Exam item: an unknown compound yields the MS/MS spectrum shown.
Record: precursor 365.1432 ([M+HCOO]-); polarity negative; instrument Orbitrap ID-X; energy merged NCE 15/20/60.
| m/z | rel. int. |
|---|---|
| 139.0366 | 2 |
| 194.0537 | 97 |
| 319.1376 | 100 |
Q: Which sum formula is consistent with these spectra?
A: C16H18F2N4O
Q: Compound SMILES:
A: O=C(CCC1CCNC1)Nc1cc(-c2cc(F)cc(F)c2)[nH]n1
